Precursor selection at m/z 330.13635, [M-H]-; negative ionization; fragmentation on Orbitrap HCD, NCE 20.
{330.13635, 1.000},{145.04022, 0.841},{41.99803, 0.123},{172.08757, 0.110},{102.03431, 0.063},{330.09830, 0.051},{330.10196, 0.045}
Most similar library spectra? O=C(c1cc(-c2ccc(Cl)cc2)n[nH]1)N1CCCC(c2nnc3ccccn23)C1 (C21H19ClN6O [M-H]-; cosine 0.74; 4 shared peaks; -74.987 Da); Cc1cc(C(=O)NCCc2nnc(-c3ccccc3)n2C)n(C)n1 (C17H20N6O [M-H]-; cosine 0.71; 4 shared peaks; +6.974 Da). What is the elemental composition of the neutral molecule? C19H17N5O. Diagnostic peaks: 41.99803 = cyanate. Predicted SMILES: Cn1c(CCNC(=O)c2cccc(C#N)c2)nnc1-c1ccccc1.
